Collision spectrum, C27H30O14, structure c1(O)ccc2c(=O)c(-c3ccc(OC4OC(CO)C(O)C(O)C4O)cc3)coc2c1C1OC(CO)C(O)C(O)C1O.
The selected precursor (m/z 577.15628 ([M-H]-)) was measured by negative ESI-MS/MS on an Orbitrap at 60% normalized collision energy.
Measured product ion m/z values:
mz: [265.05061,266.05823,267.06598,276.04263,294.05332,295.06096,429.11970,457.11577]
i: [6,100,19,7,38,8,4,5]
ann: ["C16H9O4-","C16H10O4-","C16H11O4-","C17H8O4-","C17H10O5-","C17H11O5-","C22H21O9-","C23H21O10-"]
